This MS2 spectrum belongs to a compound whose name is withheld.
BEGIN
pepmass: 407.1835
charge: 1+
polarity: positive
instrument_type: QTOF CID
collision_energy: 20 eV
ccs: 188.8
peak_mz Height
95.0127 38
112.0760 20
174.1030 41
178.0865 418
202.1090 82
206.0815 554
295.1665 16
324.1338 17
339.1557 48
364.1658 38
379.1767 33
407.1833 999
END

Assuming [M+H]+, what neutral mass results? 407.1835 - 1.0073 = 406.1762 Da.
Note: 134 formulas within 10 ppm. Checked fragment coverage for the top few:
C19H27N4O4P -1.9 ppm, 99%
C12H24FN10O3P +1.9 ppm, 100%
C21H22N6O3 +2.2 ppm, 100%
C20H27ClN4O3 -2.3 ppm, 99%
Equal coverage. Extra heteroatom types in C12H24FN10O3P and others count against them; C21H22N6O3 stands (+2.2 ppm, RDBE 14).
Interpreting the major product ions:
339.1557 C17H19N6O2+, loss of C4H4O
206.0815 C11H12NO3+, loss of C10H11N5
202.1090 C10H12N5+, loss of C11H11NO3
178.0865 C10H12NO2+, loss of C11H11N5O
95.0127 C5H3O2+, loss of C16H20N6O
Fragment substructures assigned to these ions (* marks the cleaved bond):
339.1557 *C(=O)N1CCC(C(=O)Nc2cccc(-c3nnnn3C3CC3)c2)CC1
206.0815 *C(=O)C1CCN(C(=O)c2ccco2)CC1
202.1090 *Nc1cccc(-c2nnnn2C2CC2)c1
178.0865 *C1CCN(C(=O)c2ccco2)CC1
Record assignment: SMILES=n1nnc(-c2cccc(NC(=O)C3CCN(C(=O)c4ccco4)CC3)c2)n1C1CC1; formula=C21H22N6O3
